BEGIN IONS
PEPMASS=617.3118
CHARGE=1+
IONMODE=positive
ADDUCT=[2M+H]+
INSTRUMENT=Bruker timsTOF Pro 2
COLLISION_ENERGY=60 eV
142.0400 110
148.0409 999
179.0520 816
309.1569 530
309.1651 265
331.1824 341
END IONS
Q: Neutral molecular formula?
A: C19H20N2O2
Q: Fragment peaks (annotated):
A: 148.0409 C8H6NO2+
Q: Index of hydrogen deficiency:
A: 11
Q: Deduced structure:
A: c1ccc(CC2CCN(C(=O)c3cccc(C(N)=O)c3)C2)cc1
